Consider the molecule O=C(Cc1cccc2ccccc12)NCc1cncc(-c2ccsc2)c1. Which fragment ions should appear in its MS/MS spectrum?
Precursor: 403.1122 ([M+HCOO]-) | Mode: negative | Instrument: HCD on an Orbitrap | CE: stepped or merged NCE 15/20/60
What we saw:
44.998,100%|63.962,3%|78.985,8%|86.061,4%|94.980,2%|141.071,20%|273.072,2%|357.107,15%
